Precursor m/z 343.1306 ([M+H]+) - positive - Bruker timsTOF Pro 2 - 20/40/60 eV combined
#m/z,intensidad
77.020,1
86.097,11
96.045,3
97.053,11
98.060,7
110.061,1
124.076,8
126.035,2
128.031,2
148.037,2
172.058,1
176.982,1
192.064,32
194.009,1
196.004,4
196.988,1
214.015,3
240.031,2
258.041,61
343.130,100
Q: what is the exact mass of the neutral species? 342.1225. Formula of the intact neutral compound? C13H21F3N2O3S. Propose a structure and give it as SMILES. CCN(CCNC(=O)C1CS(=O)(=O)CC1C(F)(F)F)C1CC1.
